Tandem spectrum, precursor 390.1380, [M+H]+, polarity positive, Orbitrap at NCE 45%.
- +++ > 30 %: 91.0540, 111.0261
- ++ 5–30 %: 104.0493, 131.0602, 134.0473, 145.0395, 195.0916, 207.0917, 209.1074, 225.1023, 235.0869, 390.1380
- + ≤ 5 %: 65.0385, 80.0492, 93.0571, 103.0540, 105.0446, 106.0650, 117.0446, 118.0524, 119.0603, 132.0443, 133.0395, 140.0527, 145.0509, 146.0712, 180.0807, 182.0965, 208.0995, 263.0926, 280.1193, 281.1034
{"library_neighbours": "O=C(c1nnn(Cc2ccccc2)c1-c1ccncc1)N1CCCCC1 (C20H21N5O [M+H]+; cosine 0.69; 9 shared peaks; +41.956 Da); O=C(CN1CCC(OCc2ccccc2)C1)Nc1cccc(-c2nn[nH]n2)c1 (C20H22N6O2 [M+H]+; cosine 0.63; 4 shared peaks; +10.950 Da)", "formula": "C21H19N5OS", "fragments": "111.0261 C6H7S+; 91.0540 C7H7+", "groups": "amide; benzene ring; pyridine; thiophene", "smiles": "c1cc(-c2c(C(=O)NCCc3cccs3)nnn2Cc2ccccc2)ccn1"}
